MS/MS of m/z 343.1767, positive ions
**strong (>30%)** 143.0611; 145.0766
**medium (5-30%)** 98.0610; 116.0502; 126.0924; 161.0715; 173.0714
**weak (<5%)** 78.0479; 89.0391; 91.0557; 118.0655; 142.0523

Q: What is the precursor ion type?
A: [M+H]+
Q: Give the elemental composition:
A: C18H22N4O3
Q: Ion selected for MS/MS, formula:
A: C18H23N4O3+
Q: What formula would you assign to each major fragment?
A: 173.0714 C10H9N2O+, 161.0715 C9H9N2O+, 145.0766 C9H9N2+, 143.0611 C9H7N2+, 116.0502 C8H6N+
Q: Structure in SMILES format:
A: N#Cc1c2c(cn(CC(=O)NCCCN3CCCC3=O)c1=O)CCC2
Q: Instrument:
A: Bruker timsTOF Pro 2
Q: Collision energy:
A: 60 eV
Q: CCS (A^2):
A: 178.9
